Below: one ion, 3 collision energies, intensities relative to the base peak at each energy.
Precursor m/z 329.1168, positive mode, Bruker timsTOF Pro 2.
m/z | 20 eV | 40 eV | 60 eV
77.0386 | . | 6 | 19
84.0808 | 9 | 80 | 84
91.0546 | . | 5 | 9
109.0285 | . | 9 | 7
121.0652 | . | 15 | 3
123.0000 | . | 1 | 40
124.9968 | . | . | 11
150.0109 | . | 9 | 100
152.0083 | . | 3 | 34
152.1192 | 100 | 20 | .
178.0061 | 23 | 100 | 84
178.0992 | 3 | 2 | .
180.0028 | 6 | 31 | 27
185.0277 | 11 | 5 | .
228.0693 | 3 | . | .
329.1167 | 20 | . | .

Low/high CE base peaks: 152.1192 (C8H14N3+) / 150.0109 (C8H5ClN+).
Adduct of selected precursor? [M+H]+
Write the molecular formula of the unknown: C17H17ClN4O
Deduced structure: C1C(n2cccn2)CCCN1C(=O)c1c[nH]c2cc(Cl)ccc12
